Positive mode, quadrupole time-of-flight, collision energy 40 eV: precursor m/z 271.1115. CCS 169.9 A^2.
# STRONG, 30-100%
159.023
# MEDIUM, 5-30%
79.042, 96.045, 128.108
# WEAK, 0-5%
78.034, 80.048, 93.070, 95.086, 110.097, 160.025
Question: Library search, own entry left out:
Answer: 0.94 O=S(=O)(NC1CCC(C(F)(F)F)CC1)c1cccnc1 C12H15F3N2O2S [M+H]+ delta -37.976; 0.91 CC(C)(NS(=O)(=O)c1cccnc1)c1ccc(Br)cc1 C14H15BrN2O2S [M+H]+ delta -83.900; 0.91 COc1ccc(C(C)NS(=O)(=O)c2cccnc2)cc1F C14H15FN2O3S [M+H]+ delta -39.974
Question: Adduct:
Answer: [M+H]+
Question: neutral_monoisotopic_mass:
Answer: 270.1038
Question: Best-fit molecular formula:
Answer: C12H18N2O3S
Question: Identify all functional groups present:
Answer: alcohol, sulfonamide, pyridine
Question: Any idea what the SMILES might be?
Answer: O=S(=O)(NC1CCC(CO)CC1)c1cccnc1
